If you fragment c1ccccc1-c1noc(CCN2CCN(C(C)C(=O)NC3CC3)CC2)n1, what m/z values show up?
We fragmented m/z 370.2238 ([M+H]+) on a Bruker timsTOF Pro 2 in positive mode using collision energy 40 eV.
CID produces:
pic 82.066 intensité 52 <C5H8N+>; pic 83.061 intensité 36 <C4H7N2+>; pic 84.081 intensité 34 <C5H10N+>; pic 97.076 intensité 68 <C5H9N2+>; pic 98.084 intensité 999 <C5H10N2+>; pic 113.108 intensité 194 <C6H13N2+>; pic 125.108 intensité 691 <C7H13N2+>; pic 136.076 intensité 80 <C8H10NO+>; pic 145.041 intensité 33 <C8H5N2O+>; pic 153.103 intensité 67 <C8H13N2O+>; pic 210.161 intensité 433 <C11H20N3O+>; pic 285.172 intensité 41 <C16H21N4O+>
